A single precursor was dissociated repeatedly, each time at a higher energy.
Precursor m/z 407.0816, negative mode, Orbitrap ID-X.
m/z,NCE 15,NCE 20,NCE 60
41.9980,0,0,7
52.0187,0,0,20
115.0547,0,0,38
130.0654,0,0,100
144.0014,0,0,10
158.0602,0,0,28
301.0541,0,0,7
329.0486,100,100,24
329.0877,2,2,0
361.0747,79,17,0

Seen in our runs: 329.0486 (C17H11ClFN2O2-) tops the low-energy scan, 130.0654 (C9H8N-) tops the high-energy scan.
1. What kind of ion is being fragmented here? [M+HCOO]-
2. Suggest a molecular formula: C18H16ClFN2O3
3. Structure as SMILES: c1ccc2c(c1)C(C(=O)Nc1ccc(F)c(Cl)c1)N(C(=O)OC)CC2
